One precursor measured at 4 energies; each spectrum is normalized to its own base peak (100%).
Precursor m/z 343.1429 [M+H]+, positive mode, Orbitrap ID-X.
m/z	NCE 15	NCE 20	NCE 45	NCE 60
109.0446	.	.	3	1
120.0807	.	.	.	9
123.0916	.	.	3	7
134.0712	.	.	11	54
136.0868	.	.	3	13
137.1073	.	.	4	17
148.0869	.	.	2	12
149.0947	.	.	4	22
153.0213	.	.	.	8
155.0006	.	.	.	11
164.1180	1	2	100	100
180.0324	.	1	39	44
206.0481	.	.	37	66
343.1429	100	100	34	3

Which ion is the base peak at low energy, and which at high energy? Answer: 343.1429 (C17H20ClN6+) and 164.1180 (C9H14N3+), respectively.
{"fragments": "206.0481 C10H9ClN3+; 180.0324 C8H7ClN3+; 164.1180 C9H14N3+; 149.0947 C8H11N3+; 148.0869 C8H10N3+; 136.0868 C7H10N3+; 134.0712 C7H8N3+", "formula": "C17H19ClN6", "name": "5-Chloro-6-[4-(5-ethyl-6-methylpyrimidin-4-yl)piperazin-1-yl]pyridine-3-carbonitrile", "smiles": "CCc1c(C)ncnc1N1CCN(c2ncc(C#N)cc2Cl)CC1"}
